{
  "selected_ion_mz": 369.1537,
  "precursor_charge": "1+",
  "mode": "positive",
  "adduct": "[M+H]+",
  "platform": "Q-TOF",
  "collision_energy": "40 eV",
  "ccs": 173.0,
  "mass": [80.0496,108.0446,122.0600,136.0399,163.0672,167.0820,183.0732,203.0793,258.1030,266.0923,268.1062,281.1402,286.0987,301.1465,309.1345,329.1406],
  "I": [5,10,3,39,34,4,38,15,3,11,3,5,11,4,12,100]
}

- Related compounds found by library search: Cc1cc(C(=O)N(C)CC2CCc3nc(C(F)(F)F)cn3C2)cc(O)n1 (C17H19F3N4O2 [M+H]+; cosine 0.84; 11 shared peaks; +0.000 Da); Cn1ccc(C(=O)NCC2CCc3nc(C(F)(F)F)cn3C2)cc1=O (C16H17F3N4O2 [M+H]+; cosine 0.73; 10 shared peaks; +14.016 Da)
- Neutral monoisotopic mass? 368.1460
- Formula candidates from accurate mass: C12H25N4O7P (+0.9 ppm), C17H19F3N4O2 (+1.1 ppm), C15H16N10O2 (+1.8 ppm), C16H21FN4O5 (-8.6 ppm), C9H20F4N6O5 (+8.9 ppm); 87 CHNOPSFCl formulas within 10 ppm
- Candidate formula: C17H19F3N4O2
- Elucidated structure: CN(CC1CCc2nc(C(F)(F)F)cn2C1)C(=O)c1ccn(C)c(=O)c1
